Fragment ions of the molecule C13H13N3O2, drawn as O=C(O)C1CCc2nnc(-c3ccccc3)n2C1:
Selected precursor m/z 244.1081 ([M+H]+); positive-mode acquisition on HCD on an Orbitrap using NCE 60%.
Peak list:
strong (>30%): 104.049 159.079 [C9H9N3+] 198.103 [C12H12N3+]
medium (5-30%): 53.039 [C4H5+] 54.034 55.029 65.038 [C5H5+] 67.054 [C5H7+] 68.049 78.034 95.060 96.044 119.060 158.071 [C9H8N3+] 172.087 [C10H10N3+] 176.082 186.103 [C11H12N3+] 196.087 [C12H10N3+] 200.118 [C12H14N3+] 244.108 [C13H14N3O2+]
